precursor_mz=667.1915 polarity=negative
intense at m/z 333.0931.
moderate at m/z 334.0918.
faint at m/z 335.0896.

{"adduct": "[2M-H]-", "formula": "C16H18N2O4S", "rdbe": "9", "instrument": "Bruker timsTOF Pro 2", "collision_energy": "20 eV", "ccs": "262.4"}
